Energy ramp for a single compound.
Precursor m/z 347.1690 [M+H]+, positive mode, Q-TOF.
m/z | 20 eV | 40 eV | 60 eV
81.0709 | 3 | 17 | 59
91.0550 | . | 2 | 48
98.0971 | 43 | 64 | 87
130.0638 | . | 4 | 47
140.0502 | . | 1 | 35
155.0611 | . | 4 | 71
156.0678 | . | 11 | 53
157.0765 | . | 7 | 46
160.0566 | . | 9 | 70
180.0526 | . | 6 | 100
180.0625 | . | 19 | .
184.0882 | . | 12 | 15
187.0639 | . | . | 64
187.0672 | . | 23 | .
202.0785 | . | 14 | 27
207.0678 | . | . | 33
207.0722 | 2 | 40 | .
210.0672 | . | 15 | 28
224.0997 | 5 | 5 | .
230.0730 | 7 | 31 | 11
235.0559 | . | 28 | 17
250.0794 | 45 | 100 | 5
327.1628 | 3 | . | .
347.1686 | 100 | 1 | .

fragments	250.0794 C12H10F2N3O+, 230.0730 C12H9FN3O+, 210.0672 C12H8N3O+, 207.0722 C11H9F2N2+, 207.0678 C9H8FN4O+, 187.0672 C11H8FN2+, 157.0765 C10H9N2+, 156.0678 C10H8N2+
formula	C18H20F2N4O
smiles	Cc1ccccc1-n1ncc(NC(=O)NC23CCCC2C3)c1C(F)F
